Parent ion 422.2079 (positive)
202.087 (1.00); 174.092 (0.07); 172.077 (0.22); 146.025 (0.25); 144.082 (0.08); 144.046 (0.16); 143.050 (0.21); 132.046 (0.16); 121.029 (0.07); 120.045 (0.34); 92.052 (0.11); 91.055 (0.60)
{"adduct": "[M+H]+", "formula": "C24H27N3O4", "fragments": "202.087 C12H12NO2+, 120.045 C7H6NO+, 91.055 C7H7+", "rdbe": "13", "smiles": "CC(C)c1noc(-c2ccc(NC(=O)C3(OCc4ccccc4)CCOCC3)cc2)n1", "name": "4-(benzyloxy)-N-{4-[3-(propan-2-yl)-1,2,4-oxadiazol-5-yl]phenyl}oxane-4-carboxamide", "instrument": "Bruker timsTOF Pro 2", "collision_energy": "60 eV", "ccs": "213.4"}
